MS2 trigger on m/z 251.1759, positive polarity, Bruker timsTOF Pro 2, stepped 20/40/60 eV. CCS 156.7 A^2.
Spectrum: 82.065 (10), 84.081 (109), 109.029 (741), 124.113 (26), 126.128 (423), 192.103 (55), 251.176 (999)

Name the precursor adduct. [M+H]+. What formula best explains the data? C14H22N2O2. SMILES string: Cc1occc1C(=O)NC1CCN(C(C)C)CC1. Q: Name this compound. 2-methyl-N-[1-(propan-2-yl)piperidin-4-yl]furan-3-carboxamide.
